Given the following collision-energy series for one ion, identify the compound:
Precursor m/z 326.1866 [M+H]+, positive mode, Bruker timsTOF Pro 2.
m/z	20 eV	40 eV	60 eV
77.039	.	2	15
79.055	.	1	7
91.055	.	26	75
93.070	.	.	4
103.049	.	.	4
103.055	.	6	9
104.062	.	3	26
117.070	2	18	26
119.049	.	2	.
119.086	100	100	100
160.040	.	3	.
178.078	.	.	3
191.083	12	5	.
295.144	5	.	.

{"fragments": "191.083 C10H11N2O2+, 119.086 C9H11+, 117.070 C9H9+, 104.062 C8H8+, 91.055 C7H7+, 77.039 C6H5+", "formula": "C19H23N3O2", "smiles": "CCc1ccc(CNC(=O)NCc2cccc(C(=O)NC)c2)cc1"}
